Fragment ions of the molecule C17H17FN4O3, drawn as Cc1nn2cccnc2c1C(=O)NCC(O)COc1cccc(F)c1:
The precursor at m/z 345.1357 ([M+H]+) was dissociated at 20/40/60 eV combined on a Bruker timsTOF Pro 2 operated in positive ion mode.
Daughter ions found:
large: 160.051 [C8H6N3O+]
medium: 105.045,132.056 [C7H6N3+]
small: 345.136 [C17H18FN4O3+]
